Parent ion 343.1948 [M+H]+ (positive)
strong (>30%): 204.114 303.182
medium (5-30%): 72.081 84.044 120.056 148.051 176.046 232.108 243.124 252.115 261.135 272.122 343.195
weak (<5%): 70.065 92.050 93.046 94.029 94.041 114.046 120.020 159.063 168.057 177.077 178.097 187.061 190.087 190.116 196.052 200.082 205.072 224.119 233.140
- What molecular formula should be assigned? C16H24F2N4O2
- Ion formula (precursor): C16H25F2N4O2+
- What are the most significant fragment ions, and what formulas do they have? 303.182 C16H23N4O2+, 261.135 C13H17N4O2+, 252.115 C12H15FN3O2+, 204.114 C11H14N3O+, 72.081 C4H10N+
- IHD? 6
- Title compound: N-[3-(difluoromethyl)-1-(2-methylpropyl)-1H-pyrazol-4-yl]-5-oxo-1-(propan-2-yl)pyrrolidine-3-carboxamide
- Connectivity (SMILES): CC(C)Cn1cc(NC(=O)C2CC(=O)N(C(C)C)C2)c(C(F)F)n1
- Which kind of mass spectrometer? Bruker timsTOF Pro 2
- CE: 20/40/60 eV combined
- Collision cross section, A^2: 187.5
